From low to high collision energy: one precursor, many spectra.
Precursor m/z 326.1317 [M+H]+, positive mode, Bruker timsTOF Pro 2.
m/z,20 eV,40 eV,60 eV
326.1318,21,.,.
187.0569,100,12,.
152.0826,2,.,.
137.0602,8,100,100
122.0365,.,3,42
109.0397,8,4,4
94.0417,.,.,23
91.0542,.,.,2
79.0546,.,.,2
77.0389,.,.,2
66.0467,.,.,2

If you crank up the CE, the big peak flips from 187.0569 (C9H9F2O2+) to 137.0602 (C8H9O2+).
Formula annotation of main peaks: 187.0569 C9H9F2O2+, 137.0602 C8H9O2+
Empirical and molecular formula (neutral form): C15H17F2N3O3
Enter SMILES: c1nn(C)cc1C(=O)N(C)Cc1ccc(OC(F)F)c(OC)c1
